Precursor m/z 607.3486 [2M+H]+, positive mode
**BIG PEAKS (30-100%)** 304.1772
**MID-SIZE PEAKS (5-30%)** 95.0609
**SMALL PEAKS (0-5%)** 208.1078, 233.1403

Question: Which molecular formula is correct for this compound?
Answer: C15H21N5O2
Question: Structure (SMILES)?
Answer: CCN(Cc1cnn(C)c1)C(=O)c1nn2c(c1C)OCCC2
Question: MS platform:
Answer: Bruker timsTOF Pro 2
Question: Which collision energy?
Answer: 20 eV
Question: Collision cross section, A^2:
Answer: 240.9
